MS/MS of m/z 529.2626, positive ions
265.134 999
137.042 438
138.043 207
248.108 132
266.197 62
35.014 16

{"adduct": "[2M+H]+", "neutral_mass": "264.1274", "formula": "C14H17FN2O2", "fragments": "265.134 C14H18FN2O2+", "groups": "amide, benzene ring, pyrrolidine, aryl fluoride", "smiles": "Cc1ccc(F)cc1C(=O)N1CC(C)C(C(N)=O)C1", "name": "(3S,4S)-1-(5-fluoro-2-methylbenzoyl)-4-methylpyrrolidine-3-carboxamide", "instrument": "Bruker timsTOF Pro 2", "collision_energy": "40 eV", "ccs": "225.7"}
